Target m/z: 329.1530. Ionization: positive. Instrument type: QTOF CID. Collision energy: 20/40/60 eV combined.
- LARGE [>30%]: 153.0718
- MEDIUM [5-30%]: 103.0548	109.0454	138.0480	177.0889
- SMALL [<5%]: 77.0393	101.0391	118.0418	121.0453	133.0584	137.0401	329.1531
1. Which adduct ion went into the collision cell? [M+H]+
2. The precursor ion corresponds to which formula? C16H18FN6O+
3. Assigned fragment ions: 153.0718 C9H10FO+; 121.0453 C8H6F+; 109.0454 C7H6F+
4. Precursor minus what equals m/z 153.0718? C7H8N6
5. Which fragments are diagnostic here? 109.0454 = fluorobenzyl
6. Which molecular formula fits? C16H17FN6O
7. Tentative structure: Nc1c(NC(C)c2ccc(OC)c(F)c2)ncnc1-n1cccn1
